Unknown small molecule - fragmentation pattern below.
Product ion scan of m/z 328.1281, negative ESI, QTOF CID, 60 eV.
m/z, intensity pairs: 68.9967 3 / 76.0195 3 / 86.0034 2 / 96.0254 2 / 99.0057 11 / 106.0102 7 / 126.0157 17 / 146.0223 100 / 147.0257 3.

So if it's [M-H]-, the molecule itself is 328.1281 + 1.0073 = 329.1354 Da.
Mass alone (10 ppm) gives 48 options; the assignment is C15H18F3N3O2, error +0.8 ppm, RDBE 7.
Identify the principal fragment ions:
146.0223 C6H3F3N-, loss of C9H14N2O2
126.0157 C6H2F2N-, loss of C9H15FN2O2
106.0102 C6HFN-, loss of C9H16F2N2O2
76.0195 C5H2N-, loss of C10H15F3N2O2
68.9967 CF3-, loss of C14H17N3O2
Confirmed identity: N-(1-tert-butyl-5-oxopyrrolidin-3-yl)-3-(trifluoromethyl)pyridine-4-carboxamide, C15H18F3N3O2, CC(C)(C)N1CC(NC(=O)c2ccncc2C(F)(F)F)CC1=O
